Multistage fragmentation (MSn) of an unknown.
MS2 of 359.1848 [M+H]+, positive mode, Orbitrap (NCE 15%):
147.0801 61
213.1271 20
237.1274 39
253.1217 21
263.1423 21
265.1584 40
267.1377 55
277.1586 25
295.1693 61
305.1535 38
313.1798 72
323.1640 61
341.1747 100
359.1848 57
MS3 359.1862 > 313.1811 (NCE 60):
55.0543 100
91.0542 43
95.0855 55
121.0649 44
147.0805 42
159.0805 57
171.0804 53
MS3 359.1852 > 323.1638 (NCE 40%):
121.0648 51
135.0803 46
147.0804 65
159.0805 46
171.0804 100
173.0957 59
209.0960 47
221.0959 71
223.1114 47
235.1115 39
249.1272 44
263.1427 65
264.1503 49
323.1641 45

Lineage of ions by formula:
C21H27O5+ -(CH2O2)-> C20H25O3+
C21H27O5+ -(H4O2)-> C21H23O3+
Elemental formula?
C21H26O5
Which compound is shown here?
prednisone
Canonical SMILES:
CC12C=CC(=O)C=C1CCC1C2C(=O)CC2(C)C1CCC2(O)C(=O)CO
